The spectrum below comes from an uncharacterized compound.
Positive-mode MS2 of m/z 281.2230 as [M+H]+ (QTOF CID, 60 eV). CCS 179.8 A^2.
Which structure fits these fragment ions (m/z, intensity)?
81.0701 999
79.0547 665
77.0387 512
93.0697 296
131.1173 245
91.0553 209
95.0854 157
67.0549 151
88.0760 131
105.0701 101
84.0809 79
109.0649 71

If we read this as [M+H]+, the neutral should be 281.2230 - 1.0073 = 280.2157 Da.
Even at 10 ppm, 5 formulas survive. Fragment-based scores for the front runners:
C9H28N8S -0.1 ppm, 9%
C13H29FN2O3 -1.8 ppm, 16%
C16H28N2O2 +2.3 ppm, 100%
C11H29ClN6 +5.4 ppm, 7%
C9H25FN8O +7.8 ppm, 18%
Fragment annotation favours C16H28N2O2, with a +2.3 ppm error and RDBE of 4.
With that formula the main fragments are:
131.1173 C6H15N2O+, loss of C10H14O
93.0697 C7H9+, loss of C9H20N2O2
81.0701 C6H9+, loss of C10H20N2O2
79.0547 C6H7+, loss of C10H22N2O2
77.0387 C6H5+, loss of C10H24N2O2
Candidate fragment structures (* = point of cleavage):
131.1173 *N1CCN(CCO)CC1
So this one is 2-{4-[2,2-dimethyl-3-(2-methylprop-1-en-1-yl)cyclopropanecarbonyl]piperazin-1-yl}ethan-1-ol, C16H28N2O2, with SMILES C1(C(=O)N2CCN(CCO)CC2)C(C=C(C)C)C1(C)C.
Isomers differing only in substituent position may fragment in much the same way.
